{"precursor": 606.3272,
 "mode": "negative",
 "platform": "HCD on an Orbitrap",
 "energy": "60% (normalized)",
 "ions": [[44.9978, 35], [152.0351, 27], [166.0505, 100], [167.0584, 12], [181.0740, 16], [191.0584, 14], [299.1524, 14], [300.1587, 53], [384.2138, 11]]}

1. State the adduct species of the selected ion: [M+HCOO]-
2. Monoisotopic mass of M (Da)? 561.3302
3. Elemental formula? C31H47NO8
4. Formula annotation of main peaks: 300.1587 C18H22NO3-; 166.0505 C8H8NO3-; 44.9978 CHO2-
5. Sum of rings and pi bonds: 9
6. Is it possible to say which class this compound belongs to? Sesquiterpenoids
7. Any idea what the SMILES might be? CC=C(C)C(O)C(C)C=C(C)C=CCC(C)=CCc1nc(OC)c(OC)c(OC2OC(C)C(O)C(O)C2O)c1C
8. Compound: 3'-Deoxytalopiericidin A1
